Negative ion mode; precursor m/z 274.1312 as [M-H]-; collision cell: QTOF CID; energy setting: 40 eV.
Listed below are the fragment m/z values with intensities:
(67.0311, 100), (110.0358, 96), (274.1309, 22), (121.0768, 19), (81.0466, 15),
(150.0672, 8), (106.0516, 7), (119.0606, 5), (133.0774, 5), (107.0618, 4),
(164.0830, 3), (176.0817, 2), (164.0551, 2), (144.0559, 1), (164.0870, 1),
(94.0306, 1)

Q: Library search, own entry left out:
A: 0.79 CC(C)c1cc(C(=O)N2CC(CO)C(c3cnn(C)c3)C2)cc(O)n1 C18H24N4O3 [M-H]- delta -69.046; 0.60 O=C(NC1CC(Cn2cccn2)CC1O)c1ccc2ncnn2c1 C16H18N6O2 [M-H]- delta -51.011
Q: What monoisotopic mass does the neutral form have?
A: 275.1382
Q: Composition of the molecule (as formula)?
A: C13H17N5O2
Q: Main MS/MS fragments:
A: 150.0672 C7H8N3O-; 121.0768 C7H9N2-; 110.0358 C4H4N3O-; 81.0466 C4H5N2-; 67.0311 C3H3N2-
Q: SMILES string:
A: c1cnn(C)c1C1OCCC1CNC(=O)c1cc[nH]n1
